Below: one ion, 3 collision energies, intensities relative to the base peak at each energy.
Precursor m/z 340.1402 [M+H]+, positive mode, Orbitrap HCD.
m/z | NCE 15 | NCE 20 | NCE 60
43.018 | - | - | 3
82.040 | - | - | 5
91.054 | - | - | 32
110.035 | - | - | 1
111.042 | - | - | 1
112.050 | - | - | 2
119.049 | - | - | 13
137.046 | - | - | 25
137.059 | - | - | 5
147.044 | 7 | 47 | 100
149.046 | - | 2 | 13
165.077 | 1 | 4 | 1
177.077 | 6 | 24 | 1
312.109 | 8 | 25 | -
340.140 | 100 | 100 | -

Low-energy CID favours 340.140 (C17H18N5O3+), whereas high-energy CID favours 147.044 (C9H7O2+).
Elemental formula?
C17H17N5O3
Structure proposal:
C(C)Oc1nccn2c(CNC(=O)c3ccc(C(C)=O)cc3)nnc12
